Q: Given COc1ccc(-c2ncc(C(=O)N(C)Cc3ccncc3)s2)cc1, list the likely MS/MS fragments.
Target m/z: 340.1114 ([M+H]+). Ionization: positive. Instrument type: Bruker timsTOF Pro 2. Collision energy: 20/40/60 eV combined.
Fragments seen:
340.112 999
192.046 128
190.033 346
133.053 183
121.076 707
107.061 75
93.057 71
80.050 254
